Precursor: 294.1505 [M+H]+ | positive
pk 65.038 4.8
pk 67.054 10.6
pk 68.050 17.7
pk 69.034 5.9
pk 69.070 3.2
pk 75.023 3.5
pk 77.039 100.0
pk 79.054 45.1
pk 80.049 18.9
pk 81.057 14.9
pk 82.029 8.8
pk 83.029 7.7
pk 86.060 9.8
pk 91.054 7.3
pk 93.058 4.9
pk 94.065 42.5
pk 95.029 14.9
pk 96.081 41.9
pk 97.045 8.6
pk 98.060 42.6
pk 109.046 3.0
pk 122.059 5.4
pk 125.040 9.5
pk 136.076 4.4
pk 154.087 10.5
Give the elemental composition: C16H20FNO3
Formula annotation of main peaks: 98.060 C5H8NO+, 79.054 C6H7+, 77.039 C6H5+
Give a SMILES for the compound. O=C(CCCOc1ccccc1F)N1CC(O)C2(CC2)C1
Which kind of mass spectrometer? Bruker timsTOF Pro 2
Which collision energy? 60 eV
CCS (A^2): 169.1
